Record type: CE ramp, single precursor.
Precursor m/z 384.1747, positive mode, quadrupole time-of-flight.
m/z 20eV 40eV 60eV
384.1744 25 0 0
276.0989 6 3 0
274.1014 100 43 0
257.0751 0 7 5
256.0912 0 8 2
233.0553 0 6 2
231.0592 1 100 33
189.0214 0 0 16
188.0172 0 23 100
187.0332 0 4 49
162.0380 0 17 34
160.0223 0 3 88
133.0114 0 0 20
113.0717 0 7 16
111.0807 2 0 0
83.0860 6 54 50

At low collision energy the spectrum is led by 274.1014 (C14H16N3OS+); at high energy, 188.0172 (C10H6NOS+) takes over.
1. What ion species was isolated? [M+H]+
2. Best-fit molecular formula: C21H25N3O2S
3. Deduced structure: O=C(C1CCCCC1)N1CCN(C(=O)c2nc(-c3ccccc3)cs2)CC1
